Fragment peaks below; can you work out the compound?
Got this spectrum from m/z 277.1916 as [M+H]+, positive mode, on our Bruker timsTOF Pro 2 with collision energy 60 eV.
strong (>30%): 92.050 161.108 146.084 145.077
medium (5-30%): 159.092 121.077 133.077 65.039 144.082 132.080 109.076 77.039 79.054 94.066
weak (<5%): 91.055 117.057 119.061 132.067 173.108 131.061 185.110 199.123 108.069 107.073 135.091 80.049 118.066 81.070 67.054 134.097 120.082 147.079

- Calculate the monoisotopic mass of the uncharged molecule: 276.1838
- Parent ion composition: C16H25N2O2+
- Mass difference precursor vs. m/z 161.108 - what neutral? C6H12O2
- Which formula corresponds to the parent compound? C16H24N2O2
- Functional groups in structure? alcohol, aniline nitrogen, pyridine, pyrrolidine
- Name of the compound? 4-methyl-3-[1-(4-methylpyridin-2-yl)pyrrolidin-2-yl]oxan-4-ol
- Identify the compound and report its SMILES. Cc1ccnc(N2CCCC2C2COCCC2(C)O)c1
